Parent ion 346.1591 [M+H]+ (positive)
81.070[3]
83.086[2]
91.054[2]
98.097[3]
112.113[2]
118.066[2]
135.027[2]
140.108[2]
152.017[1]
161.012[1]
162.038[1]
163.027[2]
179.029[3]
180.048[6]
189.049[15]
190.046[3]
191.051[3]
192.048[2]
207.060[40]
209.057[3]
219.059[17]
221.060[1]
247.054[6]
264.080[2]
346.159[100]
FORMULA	C18H23N3O2S
SMILES	O=C(COc1ncnc2sc3c(c12)CCCC3)NC1CCCCC1
INSTRUMENT	Bruker timsTOF Pro 2
COLLISION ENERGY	stepped 20/40/60 eV
CCS	191.3
